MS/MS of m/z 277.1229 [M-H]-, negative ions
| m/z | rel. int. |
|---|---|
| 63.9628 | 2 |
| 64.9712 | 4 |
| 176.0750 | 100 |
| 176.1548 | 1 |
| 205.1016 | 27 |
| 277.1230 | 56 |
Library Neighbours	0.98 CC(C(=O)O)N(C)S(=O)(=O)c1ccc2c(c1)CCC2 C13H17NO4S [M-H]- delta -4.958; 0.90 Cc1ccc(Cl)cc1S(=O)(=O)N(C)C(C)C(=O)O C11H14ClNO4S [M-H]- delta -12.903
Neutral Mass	278.1300
Formula	C11H22N2O4S
Precursor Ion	C11H21N2O4S-
Groups	carboxylic acid; sulfonamide; piperidine
Smiles	CCC1CCN(S(=O)(=O)N(C)C(C)C(=O)O)CC1
Instrument	Bruker timsTOF Pro 2
Collision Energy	20 eV
Ccs	164.4
